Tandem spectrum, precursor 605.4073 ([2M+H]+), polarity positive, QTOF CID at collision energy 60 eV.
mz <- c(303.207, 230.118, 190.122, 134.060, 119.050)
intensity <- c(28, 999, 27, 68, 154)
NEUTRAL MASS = 302.1994
FRAGMENTS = 230.118 C14H16NO2+; 134.060 C8H8NO+; 119.050 C8H7O+
FORMULA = C18H26N2O2
GROUPS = amide, benzene ring
SMILES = C1CCC(C(=O)NCc2cccc(C(=O)NC(C)CC)c2)C1
NAME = N-(butan-2-yl)-3-[(cyclopentylformamido)methyl]benzamide
